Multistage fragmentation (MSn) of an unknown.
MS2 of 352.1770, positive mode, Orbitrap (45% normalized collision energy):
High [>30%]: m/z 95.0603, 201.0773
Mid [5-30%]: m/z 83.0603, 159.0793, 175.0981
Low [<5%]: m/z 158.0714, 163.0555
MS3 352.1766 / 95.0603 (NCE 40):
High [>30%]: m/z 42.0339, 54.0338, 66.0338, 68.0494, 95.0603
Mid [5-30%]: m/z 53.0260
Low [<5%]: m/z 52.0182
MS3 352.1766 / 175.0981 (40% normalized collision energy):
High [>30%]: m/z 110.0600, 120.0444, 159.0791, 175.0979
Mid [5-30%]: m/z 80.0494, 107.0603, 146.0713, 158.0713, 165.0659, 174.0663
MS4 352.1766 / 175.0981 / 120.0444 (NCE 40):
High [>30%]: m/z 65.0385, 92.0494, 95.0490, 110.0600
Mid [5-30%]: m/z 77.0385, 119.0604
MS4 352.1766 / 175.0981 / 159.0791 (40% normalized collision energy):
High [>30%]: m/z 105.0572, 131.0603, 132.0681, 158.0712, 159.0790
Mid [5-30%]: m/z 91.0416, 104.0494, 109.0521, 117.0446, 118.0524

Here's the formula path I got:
C19H22N5O2+, minus C10H11NO2 gives C9H11N4+, minus H2N gives C9H9N3+
1. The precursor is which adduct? [M+H]+
2. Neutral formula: C19H21N5O2
3. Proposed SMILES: COc1cccc(CCNC(=O)NCc2ccc(-n3ccnc3)nc2)c1
